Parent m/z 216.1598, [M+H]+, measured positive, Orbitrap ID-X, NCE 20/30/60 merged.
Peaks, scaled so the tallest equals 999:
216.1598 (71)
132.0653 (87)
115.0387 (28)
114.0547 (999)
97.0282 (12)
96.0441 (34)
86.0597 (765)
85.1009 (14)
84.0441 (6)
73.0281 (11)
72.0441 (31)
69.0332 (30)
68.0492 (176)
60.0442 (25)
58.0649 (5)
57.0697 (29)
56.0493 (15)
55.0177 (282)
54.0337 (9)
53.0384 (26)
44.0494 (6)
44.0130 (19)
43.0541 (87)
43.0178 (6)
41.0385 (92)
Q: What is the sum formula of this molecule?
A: C11H21NO3
Q: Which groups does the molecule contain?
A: ester; ketone; primary amine
Q: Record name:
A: Hexaminolevulinate
Q: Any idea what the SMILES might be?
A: O(CCCCCC)C(=O)CCC(=O)CN
